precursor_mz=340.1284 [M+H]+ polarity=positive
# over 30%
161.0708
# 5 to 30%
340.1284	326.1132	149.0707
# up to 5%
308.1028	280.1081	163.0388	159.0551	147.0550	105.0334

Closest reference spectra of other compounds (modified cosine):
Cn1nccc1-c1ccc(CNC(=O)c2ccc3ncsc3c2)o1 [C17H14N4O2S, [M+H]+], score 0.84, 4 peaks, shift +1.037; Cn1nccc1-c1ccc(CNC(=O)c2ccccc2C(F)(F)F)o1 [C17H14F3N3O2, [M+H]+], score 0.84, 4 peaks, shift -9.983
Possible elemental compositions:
C13H17F4N3O3 (+1.5 ppm), C12H26N3O2PS2 (+2.1 ppm), C18H17N3O4 (-2.3 ppm), C8H18ClF4N7O (+4.1 ppm); 32 CHNOPSFCl formulas within 5 ppm
Top-ranked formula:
C18H17N3O4
Telltale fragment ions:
105.0334 = benzoyl
Detected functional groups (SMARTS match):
ester, amide, methoxy, benzene ring, furan, pyrazole
2D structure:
COC(=O)c1ccc(C(=O)NCc2ccc(-c3ccnn3C)o2)cc1
Which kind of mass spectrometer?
Orbitrap ID-X
Which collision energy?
NCE 30%
